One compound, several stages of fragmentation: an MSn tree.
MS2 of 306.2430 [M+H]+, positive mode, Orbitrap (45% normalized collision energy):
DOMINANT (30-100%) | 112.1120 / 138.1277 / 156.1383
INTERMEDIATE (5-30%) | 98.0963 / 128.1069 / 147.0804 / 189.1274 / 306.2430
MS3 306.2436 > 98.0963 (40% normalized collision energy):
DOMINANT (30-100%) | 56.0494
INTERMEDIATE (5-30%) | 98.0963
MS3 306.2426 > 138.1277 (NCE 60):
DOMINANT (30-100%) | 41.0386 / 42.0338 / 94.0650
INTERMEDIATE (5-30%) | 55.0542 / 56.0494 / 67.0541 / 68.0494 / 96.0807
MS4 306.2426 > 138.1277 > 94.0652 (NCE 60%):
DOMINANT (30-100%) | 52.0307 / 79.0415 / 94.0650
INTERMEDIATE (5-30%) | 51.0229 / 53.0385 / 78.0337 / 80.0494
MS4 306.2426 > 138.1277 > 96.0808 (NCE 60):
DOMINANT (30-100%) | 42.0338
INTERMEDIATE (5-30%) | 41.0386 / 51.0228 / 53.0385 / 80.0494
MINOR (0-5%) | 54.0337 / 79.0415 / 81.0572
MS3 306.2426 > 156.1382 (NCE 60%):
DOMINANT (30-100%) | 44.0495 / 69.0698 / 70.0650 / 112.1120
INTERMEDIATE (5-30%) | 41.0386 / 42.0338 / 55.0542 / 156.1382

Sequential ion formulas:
C19H32NO2+ -(C13H20O2)-> C6H12N+
C19H32NO2+ -(C10H16O2)-> C9H16N+ -(C3H8)-> C6H8N+
C19H32NO2+ -(C10H16O2)-> C9H16N+ -(C3H6)-> C6H10N+
C19H32NO2+ -(C10H14O)-> C9H18NO+
Q: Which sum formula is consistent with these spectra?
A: C19H31NO2
Q: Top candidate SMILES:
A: Cc1ccc(C(C)C)c(OCC(O)CN2CCC(C)CC2)c1
